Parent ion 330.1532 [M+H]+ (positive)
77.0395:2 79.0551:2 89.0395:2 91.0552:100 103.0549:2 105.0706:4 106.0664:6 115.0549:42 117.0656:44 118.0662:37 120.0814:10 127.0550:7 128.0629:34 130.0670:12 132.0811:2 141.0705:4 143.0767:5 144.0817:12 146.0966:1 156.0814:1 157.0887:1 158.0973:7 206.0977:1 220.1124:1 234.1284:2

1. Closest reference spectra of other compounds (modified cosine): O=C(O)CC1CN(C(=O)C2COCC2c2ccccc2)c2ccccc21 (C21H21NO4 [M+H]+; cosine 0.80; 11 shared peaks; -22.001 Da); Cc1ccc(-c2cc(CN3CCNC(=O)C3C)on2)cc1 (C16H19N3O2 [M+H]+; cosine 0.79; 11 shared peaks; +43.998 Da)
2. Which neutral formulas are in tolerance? C9H24FN7OS2 (-2.6 ppm), C19H23NO2S (+3.0 ppm), C9H21F2N7O2S (+4.2 ppm), C12H20FN7OS (+7.6 ppm), C12H24FNO8 (-8.1 ppm); 42 CHNOPSFCl formulas within 10 ppm
3. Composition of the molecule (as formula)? C19H23NO2S
4. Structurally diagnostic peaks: 91.0552 = benzyl/tropylium; 77.0395 = phenyl
5. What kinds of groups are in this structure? sulfone, aniline nitrogen, benzene ring
6. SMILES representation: CS(=O)(=O)Cc1ccccc1NCCC1CC1c1ccccc1
7. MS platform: Bruker timsTOF Pro 2
8. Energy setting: 60 eV
9. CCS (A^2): 174.0
